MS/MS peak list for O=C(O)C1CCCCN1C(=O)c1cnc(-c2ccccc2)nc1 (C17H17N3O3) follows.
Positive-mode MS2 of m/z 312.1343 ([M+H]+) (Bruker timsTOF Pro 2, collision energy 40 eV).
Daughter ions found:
strong (>30%): 82.0292 [C4H4NO+] 137.1080 185.0714 [C11H9N2O+] 201.0666 [C11H9N2O2+]
medium (5-30%): 82.0655 [C5H8N+] 84.0811 [C5H10N+] 104.0498 118.0658 120.0813 128.0710 [C6H10NO2+] 138.0916 142.0658 155.0611 [C10H7N2+] 157.0761 [C10H9N2+] 163.0870 165.1030 183.0558 [C11H7N2O+] 312.1349 [C17H18N3O3+]
Ion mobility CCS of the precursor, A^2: 176.1
